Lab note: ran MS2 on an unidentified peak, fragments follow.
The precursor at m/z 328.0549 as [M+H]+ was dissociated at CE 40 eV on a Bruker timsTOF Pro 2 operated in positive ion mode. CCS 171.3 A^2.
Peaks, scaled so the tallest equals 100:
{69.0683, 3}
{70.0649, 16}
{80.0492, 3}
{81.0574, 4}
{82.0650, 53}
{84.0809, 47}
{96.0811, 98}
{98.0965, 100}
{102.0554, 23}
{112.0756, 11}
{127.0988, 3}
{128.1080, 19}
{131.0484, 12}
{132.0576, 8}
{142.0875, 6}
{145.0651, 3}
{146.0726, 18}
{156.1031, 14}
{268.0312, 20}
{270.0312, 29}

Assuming [M+H]+, subtracting the adduct gives 328.0549 - 1.0073 = 327.0476 Da for the neutral.
Allowing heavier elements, C14H18BrNO3 fits at +1.9 ppm (RDBE 6).
Peak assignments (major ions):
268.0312 C12H15BrNO+, loss of C2H4O2
146.0726 C10H10O+, loss of C4H9BrNO2
128.1080 C7H14NO+, loss of C7H5BrO2
102.0554 C4H8NO2+, loss of C10H11BrO
98.0965 C6H12N+, loss of C8H7BrO3
96.0811 C6H10N+, loss of C8H9BrO3
84.0809 C5H10N+, loss of C9H9BrO3; tetrahydropyridinium (piperidine type)
82.0650 C5H8N+, loss of C9H11BrO3
70.0649 C4H8N+, loss of C10H11BrO3
Spectrum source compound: COCC(=O)N1CCC(Oc2cccc(Br)c2)CC1, C14H18BrNO3.
